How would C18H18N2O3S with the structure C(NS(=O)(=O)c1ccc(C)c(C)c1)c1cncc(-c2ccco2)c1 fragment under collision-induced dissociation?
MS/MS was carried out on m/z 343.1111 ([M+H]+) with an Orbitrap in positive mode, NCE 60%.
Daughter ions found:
peak_mz;RelativeIntensity;Ion
103.0540;0.05;C8H7+
130.0649;0.08;C9H8N+
145.0521;0.72;C9H7NO+
146.0598;0.10;C9H8NO+
158.0598;0.18;C10H8NO+
173.0710;1.00;C10H9N2O+
174.0787;0.17;C10H10N2O+
177.0421;0.09;
